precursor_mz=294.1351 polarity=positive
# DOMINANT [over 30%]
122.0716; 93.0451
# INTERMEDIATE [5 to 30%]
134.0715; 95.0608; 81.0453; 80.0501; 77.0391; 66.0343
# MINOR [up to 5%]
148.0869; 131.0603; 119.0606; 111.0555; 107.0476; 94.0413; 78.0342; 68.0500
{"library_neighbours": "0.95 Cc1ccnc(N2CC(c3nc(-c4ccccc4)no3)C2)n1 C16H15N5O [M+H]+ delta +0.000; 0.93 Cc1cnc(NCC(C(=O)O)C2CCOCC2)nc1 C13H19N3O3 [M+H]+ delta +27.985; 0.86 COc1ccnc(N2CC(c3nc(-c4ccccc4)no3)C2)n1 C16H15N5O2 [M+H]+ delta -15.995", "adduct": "[M+H]+", "neutral_mass": "293.1277", "formula": "C16H15N5O", "smiles": "Cc1cnc(N2CC(c3nc(-c4ccccc4)no3)C2)nc1", "instrument": "Bruker timsTOF Pro 2", "collision_energy": "60 eV", "ccs": "176.8"}
